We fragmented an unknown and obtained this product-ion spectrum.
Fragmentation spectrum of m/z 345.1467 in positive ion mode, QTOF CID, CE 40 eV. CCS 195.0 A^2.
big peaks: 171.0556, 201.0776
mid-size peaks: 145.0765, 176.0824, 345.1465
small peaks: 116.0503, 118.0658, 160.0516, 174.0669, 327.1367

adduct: [M+H]+
formula: C19H16N6O
smiles: c1cccc(-n2ccc(C(=O)Nc3ccc(-c4nncn4C)cc3)n2)c1
name: N-[4-(4-methyl-4H-1,2,4-triazol-3-yl)phenyl]-1-phenyl-1H-pyrazole-3-carboxamide
